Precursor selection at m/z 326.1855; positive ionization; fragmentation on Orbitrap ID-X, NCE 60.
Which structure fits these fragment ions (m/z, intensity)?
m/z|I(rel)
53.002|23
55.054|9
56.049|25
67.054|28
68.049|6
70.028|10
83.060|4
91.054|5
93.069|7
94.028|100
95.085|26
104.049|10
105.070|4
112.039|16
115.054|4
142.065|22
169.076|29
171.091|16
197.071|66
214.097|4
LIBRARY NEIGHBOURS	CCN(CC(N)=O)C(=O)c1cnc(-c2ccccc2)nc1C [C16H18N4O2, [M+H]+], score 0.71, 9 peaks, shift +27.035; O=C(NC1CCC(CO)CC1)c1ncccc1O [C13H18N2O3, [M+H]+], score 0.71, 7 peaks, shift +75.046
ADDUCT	[M+H]+
FORMULA	C19H23N3O2
PRECURSOR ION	C19H24N3O2+
SMILES	Cc1nc(-c2ccccc2)ncc1C(=O)NC1CCC(CO)CC1
